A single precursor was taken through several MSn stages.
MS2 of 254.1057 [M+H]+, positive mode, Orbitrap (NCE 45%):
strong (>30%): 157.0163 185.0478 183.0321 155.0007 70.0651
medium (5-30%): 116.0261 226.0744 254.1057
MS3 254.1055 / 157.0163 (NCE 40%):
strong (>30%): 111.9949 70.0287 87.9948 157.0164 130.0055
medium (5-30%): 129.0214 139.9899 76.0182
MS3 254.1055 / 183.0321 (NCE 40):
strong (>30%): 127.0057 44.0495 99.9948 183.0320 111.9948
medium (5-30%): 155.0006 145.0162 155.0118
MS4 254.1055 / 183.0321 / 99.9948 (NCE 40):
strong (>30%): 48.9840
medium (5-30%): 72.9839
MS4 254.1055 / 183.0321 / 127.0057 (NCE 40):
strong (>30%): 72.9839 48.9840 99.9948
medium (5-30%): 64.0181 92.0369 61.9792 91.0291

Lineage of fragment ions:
C12H17ClN3O+, minus C6H11N gives C6H6ClN2O+
C12H17ClN3O+, minus C4H9N gives C8H8ClN2O+, minus C3H4O gives C5H4ClN2+
Molecular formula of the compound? C12H16ClN3O. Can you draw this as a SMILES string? CCNc1ncc(C(=O)N2CCCC2)cc1Cl.
